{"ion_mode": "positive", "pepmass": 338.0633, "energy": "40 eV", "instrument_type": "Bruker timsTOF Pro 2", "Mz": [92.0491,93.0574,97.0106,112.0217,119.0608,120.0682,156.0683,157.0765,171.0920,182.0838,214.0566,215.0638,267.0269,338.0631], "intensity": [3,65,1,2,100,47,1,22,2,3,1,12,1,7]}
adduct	[M+H]+
formula	C14H15N3O3S2
smiles	O=S(=O)(c1ccc(CNC(C)=O)s1)N1CCc2cnccc21
